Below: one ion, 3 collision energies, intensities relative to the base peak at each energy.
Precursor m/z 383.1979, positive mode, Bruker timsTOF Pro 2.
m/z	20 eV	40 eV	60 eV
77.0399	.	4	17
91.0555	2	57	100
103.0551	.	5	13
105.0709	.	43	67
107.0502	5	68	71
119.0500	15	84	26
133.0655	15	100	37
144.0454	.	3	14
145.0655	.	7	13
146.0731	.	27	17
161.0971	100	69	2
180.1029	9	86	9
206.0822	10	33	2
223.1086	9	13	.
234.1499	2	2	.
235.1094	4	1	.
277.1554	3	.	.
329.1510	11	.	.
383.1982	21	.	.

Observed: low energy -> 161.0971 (C11H13O+) base peak; high energy -> 91.0555 (C7H7+) base peak.
ADDUCT: [M+H]+
FRAGMENTS: 329.1510 C18H21N2O4+; 223.1086 C11H15N2O3+; 206.0822 C11H12NO3+; 180.1029 C10H14NO2+; 161.0971 C11H13O+; 146.0731 C10H10O+; 145.0655 C10H9O+; 144.0454 C9H6NO+
FORMULA: C22H26N2O4
SMILES: O=C(NCc1ccccc1OC1CCC1)N1CCOC(c2cccc(O)c2)C1
